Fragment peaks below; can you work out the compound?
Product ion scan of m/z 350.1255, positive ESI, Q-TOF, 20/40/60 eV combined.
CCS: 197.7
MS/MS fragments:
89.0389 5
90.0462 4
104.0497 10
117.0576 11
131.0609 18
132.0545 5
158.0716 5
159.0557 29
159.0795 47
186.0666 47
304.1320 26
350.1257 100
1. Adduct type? [M+H]+
2. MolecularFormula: C18H15N5O3
3. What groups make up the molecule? amide; nitro; benzene ring
4. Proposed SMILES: Cc1cc(C(=O)N2CCc3cc([N+](=O)[O-])ccc32)ccc1-n1cncn1
